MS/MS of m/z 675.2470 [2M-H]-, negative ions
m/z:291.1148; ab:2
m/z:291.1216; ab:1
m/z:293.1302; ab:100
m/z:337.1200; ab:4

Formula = C19H18N2O4
Smiles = CN1C(=O)CCc2cc(C(=O)Nc3cccc(CC(=O)O)c3)ccc21
Instrument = Bruker timsTOF Pro 2
Collision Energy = 40 eV
Ccs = 257.6
